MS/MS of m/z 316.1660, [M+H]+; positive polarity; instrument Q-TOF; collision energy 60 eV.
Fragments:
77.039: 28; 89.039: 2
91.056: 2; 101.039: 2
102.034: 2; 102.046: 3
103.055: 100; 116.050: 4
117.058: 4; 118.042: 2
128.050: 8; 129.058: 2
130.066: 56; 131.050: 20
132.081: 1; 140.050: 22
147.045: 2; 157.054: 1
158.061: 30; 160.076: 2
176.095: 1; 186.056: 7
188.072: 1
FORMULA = C17H21N3O3
SMILES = c1coc(-c2ccc(C(=O)N3CCN(CCO)CC3)c(C)n2)c1
NAME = 2-{4-[6-(furan-2-yl)-2-methylpyridine-3-carbonyl]piperazin-1-yl}ethan-1-ol
